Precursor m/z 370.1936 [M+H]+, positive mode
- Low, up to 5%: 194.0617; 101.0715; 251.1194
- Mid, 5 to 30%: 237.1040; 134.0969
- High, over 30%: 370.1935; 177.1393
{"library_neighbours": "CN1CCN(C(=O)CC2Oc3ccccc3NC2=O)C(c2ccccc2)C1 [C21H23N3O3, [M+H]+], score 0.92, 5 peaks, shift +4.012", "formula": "C21H24FN3O2", "fragments": "237.1040 C12H14FN2O2+; 194.0617 C10H9FNO2+; 134.0969 C9H12N+", "smiles": "c1ccccc1C1CN(C)CCN1C(=O)CNC(=O)Cc1cccc(F)c1", "instrument": "Bruker timsTOF Pro 2", "collision_energy": "20 eV", "ccs": "187.2"}
